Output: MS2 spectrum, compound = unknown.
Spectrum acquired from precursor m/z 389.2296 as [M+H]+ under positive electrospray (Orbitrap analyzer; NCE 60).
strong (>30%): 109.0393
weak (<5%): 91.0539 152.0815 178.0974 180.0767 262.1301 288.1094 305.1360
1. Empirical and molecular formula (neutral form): C19H28N6O3
2. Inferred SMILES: CC(C)n1c(N2CCN(C(=O)c3ccnn3C)CC2)cc(=O)n(C(C)C)c1=O
